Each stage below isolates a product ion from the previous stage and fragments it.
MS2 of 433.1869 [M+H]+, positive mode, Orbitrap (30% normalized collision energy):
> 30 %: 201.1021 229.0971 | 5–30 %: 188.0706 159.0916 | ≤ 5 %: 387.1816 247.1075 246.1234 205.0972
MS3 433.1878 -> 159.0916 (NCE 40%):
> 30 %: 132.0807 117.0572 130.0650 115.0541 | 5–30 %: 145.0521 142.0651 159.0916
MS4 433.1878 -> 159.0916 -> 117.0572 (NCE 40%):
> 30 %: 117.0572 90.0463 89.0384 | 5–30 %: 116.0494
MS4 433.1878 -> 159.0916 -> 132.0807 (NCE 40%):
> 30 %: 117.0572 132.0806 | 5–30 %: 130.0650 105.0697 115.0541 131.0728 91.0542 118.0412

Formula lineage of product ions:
C24H25N4O4+ -(C14H14N2O4)-> C10H11N2+ -(C2H4N)-> C8H7N+
C24H25N4O4+ -(C14H14N2O4)-> C10H11N2+ -(CHN)-> C9H10N+
{"formula": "C24H24N4O4", "smiles": "COc1ccc(-c2n[nH]c(C)c2CC(=O)NC(Cc2c[nH]c3ccccc23)C(=O)O)cc1", "name": "(2S)-3-(1H-Indol-3-YL)-2-((2-(3-(4-methoxyphenyl)-5-methyl-1H-pyrazol-4-YL)acetyl)amino)propanoic acid"}
